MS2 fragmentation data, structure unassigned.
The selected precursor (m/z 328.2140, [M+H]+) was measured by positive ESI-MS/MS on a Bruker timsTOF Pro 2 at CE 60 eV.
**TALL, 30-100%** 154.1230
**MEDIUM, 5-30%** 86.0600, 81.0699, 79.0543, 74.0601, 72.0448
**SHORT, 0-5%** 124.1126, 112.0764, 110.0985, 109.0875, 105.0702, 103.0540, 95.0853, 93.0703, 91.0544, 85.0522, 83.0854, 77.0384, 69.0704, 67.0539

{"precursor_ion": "C18H26N5O+", "fragments": "154.1230 C9H16NO+; 86.0600 C4H8NO+; 81.0699 C6H9+; 79.0543 C6H7+; 72.0448 C3H6NO+", "formula": "C18H25N5O", "rdbe": "9", "groups": "tertiary amine; benzene ring; morpholine", "smiles": "Cc1cccc(C)c1-n1nnnc1CN1CCOC2CCCCC21"}
